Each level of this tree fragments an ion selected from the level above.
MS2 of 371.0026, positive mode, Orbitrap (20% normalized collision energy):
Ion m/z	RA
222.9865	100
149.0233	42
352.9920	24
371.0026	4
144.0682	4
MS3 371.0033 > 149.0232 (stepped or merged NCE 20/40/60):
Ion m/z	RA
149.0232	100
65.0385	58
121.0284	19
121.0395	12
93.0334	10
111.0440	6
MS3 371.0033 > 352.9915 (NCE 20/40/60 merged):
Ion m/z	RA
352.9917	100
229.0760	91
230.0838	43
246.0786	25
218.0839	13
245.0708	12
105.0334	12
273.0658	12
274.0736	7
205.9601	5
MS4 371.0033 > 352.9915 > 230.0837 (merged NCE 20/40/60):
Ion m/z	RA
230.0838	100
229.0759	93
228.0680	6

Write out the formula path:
C17H12BrN2O3+ -(C9H7BrN2)-> C8H5O3+
C17H12BrN2O3+ -(H2O)-> C17H10BrN2O2+ -(CBrO2)-> C16H10N2+
Which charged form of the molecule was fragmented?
[M+H]+
Which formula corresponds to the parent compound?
C17H11BrN2O3
What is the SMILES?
O=C(O)c1ccccc1C(=O)Nc1ccc(Br)c2cccnc12
Common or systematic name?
2-[(5-bromoquinolin-8-yl)carbamoyl]benzoic acid
